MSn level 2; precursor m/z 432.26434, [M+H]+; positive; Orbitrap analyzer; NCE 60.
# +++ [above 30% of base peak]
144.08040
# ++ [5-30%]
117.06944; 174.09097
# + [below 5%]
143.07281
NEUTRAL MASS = 431.2573
FORMULA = C27H33N3O2
FRAGMENTS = 174.09097 C11H12NO+; 144.08040 C10H10N+; 143.07281 C10H9N+; 117.06944 C9H9+
SMILES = CC(C)CCNC(=O)C1(C)CCc2ccccc2C(=O)N1CCc1c[nH]c2ccccc12
